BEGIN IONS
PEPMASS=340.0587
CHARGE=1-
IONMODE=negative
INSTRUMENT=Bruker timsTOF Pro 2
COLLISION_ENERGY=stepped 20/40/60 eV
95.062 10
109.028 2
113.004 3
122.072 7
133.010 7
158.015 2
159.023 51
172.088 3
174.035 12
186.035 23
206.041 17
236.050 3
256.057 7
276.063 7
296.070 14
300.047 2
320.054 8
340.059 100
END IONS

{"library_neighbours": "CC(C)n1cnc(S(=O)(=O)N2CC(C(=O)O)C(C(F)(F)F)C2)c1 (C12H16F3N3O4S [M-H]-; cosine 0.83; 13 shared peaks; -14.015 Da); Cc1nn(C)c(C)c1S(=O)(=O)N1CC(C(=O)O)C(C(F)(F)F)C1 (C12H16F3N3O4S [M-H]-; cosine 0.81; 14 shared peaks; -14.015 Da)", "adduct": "[M-H]-", "neutral_mass": "341.0657", "candidate_formulas": "C11H14F3N3O4S (+0.8 ppm), C7H19ClF2N5O2PS (+1.8 ppm), C19H16ClNOS (+5.5 ppm), C10H12N7O5P (+6.5 ppm), C15H14F2NO4P (+9.2 ppm); 98 CHNOPSFCl formulas within 10 ppm", "formula": "C11H14F3N3O4S", "fragments": "296.070 C10H13F3N3O2S-; 186.035 C6H8N3O2S-; 159.023 C5H7N2O2S-", "name": "(3S,4S)-1-[(1,2-dimethyl-1H-imidazol-4-yl)sulfonyl]-4-(trifluoromethyl)pyrrolidine-3-carboxylic acid", "smiles": "Cc1nc(S(=O)(=O)N2CC(C(=O)O)C(C(F)(F)F)C2)cn1C"}
